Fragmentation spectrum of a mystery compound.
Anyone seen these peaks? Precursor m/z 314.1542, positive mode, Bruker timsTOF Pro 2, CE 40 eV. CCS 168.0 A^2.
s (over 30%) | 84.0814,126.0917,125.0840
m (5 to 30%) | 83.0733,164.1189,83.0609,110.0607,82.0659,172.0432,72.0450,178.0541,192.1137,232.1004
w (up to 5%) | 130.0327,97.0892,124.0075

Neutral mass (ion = [M+H]+): 314.1542 - 1.0073 = 313.1469 Da.
Candidate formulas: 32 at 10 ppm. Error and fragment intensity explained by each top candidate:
C12H17F2N7O +2.1 ppm, 97%
C14H23N3O3S +2.9 ppm, 99%
C8H24N7O2PS +6.2 ppm, 97%
C9H21F2N7OS -8.7 ppm, 89%
C11H19N7O4 -9.4 ppm, 92%
Candidates C14H23N3O3S and C12H17F2N7O explain the spectrum equally; C14H23N3O3S is correct (+2.9 ppm, RDBE 5).
Fragment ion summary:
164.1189 C9H14N3+, loss of C5H10O3S
126.0917 C7H12NO+, loss of C7H12N2O2S
125.0840 C7H11NO+, loss of C7H13N2O2S
110.0607 C6H8NO+, loss of C8H16N2O2S
84.0814 C5H10N+, loss of C9H14N2O3S; tetrahydropyridinium (piperidine type)
83.0733 C5H9N+, loss of C9H15N2O3S
83.0609 C4H7N2+, loss of C10H17NO3S
Assign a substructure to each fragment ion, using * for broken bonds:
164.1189 *N1CCCC(n2ccnc2C)C1
126.0917 *CC(=O)N1CCCC(*)C1
125.0840 *CC(=O)N1CCCC(*)C1
110.0607 *C(=O)N1CCCC(*)C1
The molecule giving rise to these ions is C1CCC(n2ccnc2C)CN1C(=O)CS(=O)(=O)C(C)C (C14H23N3O3S).
